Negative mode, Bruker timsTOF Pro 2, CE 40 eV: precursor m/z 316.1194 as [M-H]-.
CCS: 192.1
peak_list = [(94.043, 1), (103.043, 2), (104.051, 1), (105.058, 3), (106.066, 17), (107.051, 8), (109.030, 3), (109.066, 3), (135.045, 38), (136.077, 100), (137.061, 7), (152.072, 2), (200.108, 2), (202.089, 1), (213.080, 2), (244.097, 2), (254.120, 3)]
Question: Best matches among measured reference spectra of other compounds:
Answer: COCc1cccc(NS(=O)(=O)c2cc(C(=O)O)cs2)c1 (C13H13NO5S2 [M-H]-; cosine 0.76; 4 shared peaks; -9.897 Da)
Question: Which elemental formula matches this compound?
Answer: C17H19NO5
Question: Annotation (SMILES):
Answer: CCc1oc(C(=O)Nc2cc(COC)cc(C(=O)O)c2)cc1C
